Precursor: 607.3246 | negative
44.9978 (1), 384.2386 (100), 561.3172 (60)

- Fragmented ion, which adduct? [M+HCOO]-
- Exact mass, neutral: 562.3268
- Formulas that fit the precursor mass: C31H42N6O4 (-0.6 ppm), C28H54ClF3OS2 (+1.3 ppm), C21H51N6O7PS (-2.4 ppm); 122 CHNOPSFCl formulas within 5 ppm
- Anyone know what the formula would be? C31H42N6O4
- NEUTRAL_LOSSES: CH2O2 (formic acid from the adduct) to 561.3172
- Which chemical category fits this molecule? Diazinanes / Piperazines
- Which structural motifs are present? methoxy, tertiary amine, urea, benzene ring, piperidine, piperazine, pyrimidine
- What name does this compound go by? Tandutinib
- Structure, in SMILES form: COc1cc2c(N3CCN(C(=O)Nc4ccc(OC(C)C)cc4)CC3)ncnc2cc1OCCCN1CCCCC1
- Instrument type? Orbitrap ID-X
- CE: NCE 20%
